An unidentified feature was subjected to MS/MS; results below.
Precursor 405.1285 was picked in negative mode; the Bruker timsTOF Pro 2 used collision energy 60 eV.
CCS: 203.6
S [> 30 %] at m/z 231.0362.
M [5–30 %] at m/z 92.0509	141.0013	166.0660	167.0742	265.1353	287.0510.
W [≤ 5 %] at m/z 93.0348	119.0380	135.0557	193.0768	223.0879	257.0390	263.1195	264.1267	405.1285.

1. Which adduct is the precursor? [M-H]-
2. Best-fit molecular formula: C23H22N2O3S
3. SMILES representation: O=C(c1ccc(NS(=O)(=O)c2ccccc2)cc1)N1CCCC1c1ccccc1
